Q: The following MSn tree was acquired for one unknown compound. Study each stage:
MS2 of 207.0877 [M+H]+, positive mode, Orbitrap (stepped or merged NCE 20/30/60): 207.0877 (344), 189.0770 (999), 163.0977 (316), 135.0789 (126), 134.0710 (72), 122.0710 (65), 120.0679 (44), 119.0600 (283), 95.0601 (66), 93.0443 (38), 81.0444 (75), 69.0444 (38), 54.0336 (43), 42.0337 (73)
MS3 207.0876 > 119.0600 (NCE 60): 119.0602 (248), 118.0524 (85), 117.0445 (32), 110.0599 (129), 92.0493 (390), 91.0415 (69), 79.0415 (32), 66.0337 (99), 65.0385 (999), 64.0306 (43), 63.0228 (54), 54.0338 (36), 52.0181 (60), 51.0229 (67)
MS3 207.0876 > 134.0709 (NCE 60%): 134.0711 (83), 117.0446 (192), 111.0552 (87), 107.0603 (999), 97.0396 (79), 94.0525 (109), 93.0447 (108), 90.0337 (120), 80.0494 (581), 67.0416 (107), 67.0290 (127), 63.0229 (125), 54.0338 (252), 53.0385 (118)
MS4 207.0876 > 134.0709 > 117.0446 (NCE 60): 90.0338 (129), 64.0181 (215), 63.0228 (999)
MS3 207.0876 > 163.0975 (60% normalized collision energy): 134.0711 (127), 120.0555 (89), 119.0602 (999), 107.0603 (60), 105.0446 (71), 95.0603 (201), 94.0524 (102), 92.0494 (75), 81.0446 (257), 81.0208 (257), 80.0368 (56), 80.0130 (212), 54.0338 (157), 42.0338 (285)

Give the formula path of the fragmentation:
C9H11N4O2+ -(CO2)-> C8H11N4+
- Candidate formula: C9H10N4O2
- What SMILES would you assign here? Cc1nn(C)c(-n2cccn2)c1C(=O)O
